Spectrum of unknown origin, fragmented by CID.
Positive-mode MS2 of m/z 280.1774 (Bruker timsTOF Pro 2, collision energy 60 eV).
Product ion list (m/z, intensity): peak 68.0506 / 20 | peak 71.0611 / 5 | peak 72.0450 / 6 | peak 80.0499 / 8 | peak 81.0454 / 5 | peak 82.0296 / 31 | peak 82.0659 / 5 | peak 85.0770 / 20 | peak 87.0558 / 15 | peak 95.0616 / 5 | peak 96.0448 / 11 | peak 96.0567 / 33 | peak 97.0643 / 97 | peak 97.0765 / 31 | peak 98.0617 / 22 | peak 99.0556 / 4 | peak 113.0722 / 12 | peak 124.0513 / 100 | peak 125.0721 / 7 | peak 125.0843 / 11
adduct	[M+H]+
formula	C13H21N5O2
smiles	n1ncc(CC(=O)N2CCNC(=O)C2CC(C)C)n1C
name	4-[2-(1-methyl-1H-1,2,3-triazol-5-yl)acetyl]-3-(2-methylpropyl)piperazin-2-one
